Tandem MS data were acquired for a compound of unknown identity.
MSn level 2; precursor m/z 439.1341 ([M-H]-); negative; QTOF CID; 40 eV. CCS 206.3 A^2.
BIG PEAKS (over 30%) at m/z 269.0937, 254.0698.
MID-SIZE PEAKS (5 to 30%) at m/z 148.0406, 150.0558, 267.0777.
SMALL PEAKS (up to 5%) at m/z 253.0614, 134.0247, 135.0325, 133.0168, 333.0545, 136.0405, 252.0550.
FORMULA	C23H24N2O5S
RDBE	13
SMILES	COc1cc(CNC(=O)c2ccccc2NS(C)(=O)=O)ccc1OCc1ccccc1
